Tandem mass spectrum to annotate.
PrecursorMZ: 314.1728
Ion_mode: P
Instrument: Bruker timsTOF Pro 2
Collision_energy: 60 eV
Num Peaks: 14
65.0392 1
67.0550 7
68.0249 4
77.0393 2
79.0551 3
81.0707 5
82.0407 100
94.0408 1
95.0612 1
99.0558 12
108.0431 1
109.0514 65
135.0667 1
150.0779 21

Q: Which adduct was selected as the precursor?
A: [M+H]+
Q: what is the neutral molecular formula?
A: C15H19N7O
Q: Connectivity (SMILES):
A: Cc1nnc(CC2CCC(Nc3nccn4c(C)nnc34)C2)o1
